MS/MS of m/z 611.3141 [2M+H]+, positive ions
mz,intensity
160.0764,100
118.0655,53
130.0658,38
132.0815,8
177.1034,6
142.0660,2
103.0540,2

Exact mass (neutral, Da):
305.1528
Deduce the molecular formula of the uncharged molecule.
C19H19N3O
RDBE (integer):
12
Can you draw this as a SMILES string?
CC(NCC1CC(=O)Nc2ccccc21)c1cccc(C#N)c1
Which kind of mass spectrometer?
Bruker timsTOF Pro 2
Energy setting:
60 eV
Collision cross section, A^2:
245.9
